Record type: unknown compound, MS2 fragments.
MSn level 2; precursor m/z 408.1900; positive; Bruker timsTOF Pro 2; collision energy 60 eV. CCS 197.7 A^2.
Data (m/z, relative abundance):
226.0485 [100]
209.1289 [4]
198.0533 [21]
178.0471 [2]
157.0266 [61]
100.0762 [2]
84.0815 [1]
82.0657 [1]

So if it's [M+H]+, the molecule itself is 408.1900 - 1.0073 = 407.1827 Da.
106 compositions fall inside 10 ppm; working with C21H24F3N3O2 (+1.6 ppm; RDBE 10).
Main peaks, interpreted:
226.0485 C11H7F3NO+, loss of C10H18N2O
209.1289 C11H17N2O2+, loss of C10H8F3N
198.0533 C10H7F3N+, loss of C11H18N2O2
Confirmed: Cn1c(C(=O)N2CCCC(N3CCCCC3=O)C2)cc2cc(C(F)(F)F)ccc21 (C21H24F3N3O2).
